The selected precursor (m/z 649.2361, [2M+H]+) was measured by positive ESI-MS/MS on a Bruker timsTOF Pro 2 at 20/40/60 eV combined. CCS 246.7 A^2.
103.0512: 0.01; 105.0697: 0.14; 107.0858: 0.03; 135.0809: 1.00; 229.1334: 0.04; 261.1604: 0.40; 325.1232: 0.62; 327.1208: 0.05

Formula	C15H20N2O4S
Precursor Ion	C30H41N4O8S2+
Fragments	135.0809 C9H11O+; 105.0697 C8H9+
Groups	sulfone, methoxy, benzene ring
Smiles	COc1ccc(C)cc1CS(=O)(=O)Cc1nnc(C(C)C)o1
Name	2-{[(2-methoxy-5-methylphenyl)methanesulfonyl]methyl}-5-(propan-2-yl)-1,3,4-oxadiazole
